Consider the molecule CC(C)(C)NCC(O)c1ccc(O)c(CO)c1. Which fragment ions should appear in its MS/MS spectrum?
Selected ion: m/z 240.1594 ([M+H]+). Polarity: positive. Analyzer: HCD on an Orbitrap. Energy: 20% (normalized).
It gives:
- 240.1591 ... 4 C13H22NO3+
- 222.1487 ... 36 C13H20NO2+
- 166.0861 ... 54 C9H12NO2+
- 148.0755 ... 100 C9H10NO+
- 57.0698 ... 3 C4H9+
